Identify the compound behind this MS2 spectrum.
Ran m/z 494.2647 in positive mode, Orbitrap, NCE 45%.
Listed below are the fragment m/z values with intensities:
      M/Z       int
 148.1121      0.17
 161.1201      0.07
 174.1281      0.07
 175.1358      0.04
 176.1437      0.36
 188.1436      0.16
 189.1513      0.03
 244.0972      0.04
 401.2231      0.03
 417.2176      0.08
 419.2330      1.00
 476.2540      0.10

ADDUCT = [M+H]+
NEUTRAL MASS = 493.2577
PRECURSOR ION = C28H36N3O5+
FRAGMENTS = 476.2540 C28H34N3O4+; 419.2330 C26H31N2O3+; 417.2176 C26H29N2O3+; 188.1436 C13H18N+; 176.1437 C12H18N+; 175.1358 C12H17N+; 174.1281 C12H16N+; 148.1121 C10H14N+
NEUTRAL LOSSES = H2O (water) to 476.2540
FORMULA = C28H35N3O5
RDBE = 13
CLASS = Azaspirodecane derivatives
GROUPS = lactam; alcohol; tertiary amine; benzene ring; piperidine; piperazine; pyrrolidine
SMILES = CN1C(=O)C23CC4C1(CN2CCC3(C)O)CC1(C(=O)Nc2c1ccc1c2OC=CC(C)(C)O1)C4(C)C
NAME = Paraherquamide
